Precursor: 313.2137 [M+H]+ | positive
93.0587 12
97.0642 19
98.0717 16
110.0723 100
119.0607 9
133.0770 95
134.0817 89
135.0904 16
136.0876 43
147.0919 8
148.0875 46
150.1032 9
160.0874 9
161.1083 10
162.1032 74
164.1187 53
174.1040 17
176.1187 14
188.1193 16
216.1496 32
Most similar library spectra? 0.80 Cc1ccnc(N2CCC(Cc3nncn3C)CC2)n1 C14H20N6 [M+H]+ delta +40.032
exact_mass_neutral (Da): 312.2062
Possible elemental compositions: C17H24N6 (+0.6 ppm), C9H28N8O2S (+2.7 ppm), C16H28N2O4 (+4.9 ppm), C12H30FN4O2P (-8.4 ppm); 17 CHNOPSFCl formulas within 10 ppm
Write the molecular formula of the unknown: C17H24N6
Please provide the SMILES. Cc1cc(N2CCC(Cc3nncn3C)CC2)nc(C2CC2)n1
Which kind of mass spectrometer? Bruker timsTOF Pro 2
Which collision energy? 60 eV
CCS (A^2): 171.8
